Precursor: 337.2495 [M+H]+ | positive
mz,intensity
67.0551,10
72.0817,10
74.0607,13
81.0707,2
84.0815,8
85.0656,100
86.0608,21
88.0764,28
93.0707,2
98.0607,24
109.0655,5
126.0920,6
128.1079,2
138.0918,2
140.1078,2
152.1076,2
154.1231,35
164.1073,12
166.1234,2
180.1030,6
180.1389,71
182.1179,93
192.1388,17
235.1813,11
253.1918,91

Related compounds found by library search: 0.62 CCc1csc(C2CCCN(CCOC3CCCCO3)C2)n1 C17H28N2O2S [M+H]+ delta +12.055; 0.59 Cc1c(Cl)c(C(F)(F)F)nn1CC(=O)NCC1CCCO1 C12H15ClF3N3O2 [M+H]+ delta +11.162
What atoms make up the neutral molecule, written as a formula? C19H32N2O3
Peak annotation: 253.1918 C14H25N2O2+, 182.1179 C10H16NO2+, 85.0656 C5H9O+
What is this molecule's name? 6-[2-(oxan-2-yloxy)ethyl]-1-(pyrrolidine-1-carbonyl)-6-azaspiro[2.5]octane
Report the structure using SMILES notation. O=C(C1CC12CCN(CCOC1CCCCO1)CC2)N1CCCC1
Which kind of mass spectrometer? Bruker timsTOF Pro 2
Collision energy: 40 eV
Collision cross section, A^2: 185.0
